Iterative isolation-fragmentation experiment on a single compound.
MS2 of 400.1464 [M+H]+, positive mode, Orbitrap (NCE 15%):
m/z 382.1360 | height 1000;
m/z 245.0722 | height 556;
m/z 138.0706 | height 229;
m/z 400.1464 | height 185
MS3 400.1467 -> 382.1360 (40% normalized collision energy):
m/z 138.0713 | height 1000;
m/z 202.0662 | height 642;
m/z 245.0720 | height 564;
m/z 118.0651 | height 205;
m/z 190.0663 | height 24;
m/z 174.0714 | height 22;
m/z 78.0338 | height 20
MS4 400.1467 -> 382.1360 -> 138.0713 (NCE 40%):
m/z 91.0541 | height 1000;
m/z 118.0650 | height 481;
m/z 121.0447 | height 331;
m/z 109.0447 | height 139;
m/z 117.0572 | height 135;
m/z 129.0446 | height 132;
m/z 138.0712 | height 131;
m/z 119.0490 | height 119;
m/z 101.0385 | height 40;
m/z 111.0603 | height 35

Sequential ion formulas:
C21H20F2N3O3+ -(H2O)-> C21H18F2N3O2+ -(C13H9FN2O2)-> C8H9FN+
FORMULA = C21H19F2N3O3
SMILES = c1(Oc2cccnc2)ccc(CNC(=O)NCC(O)c2ccc(F)cc2)cc1F
